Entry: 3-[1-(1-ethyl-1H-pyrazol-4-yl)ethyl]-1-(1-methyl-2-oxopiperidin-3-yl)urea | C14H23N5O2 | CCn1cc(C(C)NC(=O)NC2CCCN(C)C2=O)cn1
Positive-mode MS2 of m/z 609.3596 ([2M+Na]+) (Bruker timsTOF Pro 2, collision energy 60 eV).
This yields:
strong (>30%): 316.1751 [C14H23N5NaO2+]
medium (5-30%): 151.0852 [C6H12N2NaO+] 153.0666 [C7H9N2O2+] 177.0644 [C7H10N2NaO2+]
weak (<5%): 125.0048 136.0421 155.0794 155.0855 194.0935
CCS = 241.4
